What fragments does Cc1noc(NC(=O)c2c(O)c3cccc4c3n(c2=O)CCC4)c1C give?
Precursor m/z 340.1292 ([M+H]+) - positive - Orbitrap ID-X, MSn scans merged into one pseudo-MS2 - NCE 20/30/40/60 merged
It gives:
42.034=26
44.013=8 CH2NO+
44.049=26
55.018=20
68.049=18 C4H6N+
71.060=14 C3H7N2+
96.044=10 C5H6NO+
113.071=100 C5H9N2O+
132.044=4 C8H6NO+
167.085=5
228.065=7 C13H10NO3+
340.129=21 C18H18N3O4+
